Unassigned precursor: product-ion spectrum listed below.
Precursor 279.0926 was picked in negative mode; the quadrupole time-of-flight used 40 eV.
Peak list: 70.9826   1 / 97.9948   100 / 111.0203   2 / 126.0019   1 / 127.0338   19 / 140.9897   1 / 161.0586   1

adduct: [M-H]-
formula: C12H16N4O2S
smiles: C12(C(N)=O)CC(CN1C(=O)c1cnc(NCC)s1)C2
